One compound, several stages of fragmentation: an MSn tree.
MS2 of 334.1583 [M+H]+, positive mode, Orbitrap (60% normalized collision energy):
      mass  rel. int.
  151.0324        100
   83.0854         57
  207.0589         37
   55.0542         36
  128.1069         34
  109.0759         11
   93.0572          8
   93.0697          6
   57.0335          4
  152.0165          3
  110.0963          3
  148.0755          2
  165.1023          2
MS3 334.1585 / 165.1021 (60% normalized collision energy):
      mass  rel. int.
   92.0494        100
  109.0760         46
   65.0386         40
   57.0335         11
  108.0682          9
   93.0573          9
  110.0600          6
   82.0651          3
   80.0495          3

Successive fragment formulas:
C17H24N3O2S+, minus C8H11NOS gives C9H13N2O+
Q: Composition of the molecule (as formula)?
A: C17H23N3O2S
Q: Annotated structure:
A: C(=O)(NC(=S)Nc1cccc(NC(=O)CC)c1)C1CCCCC1
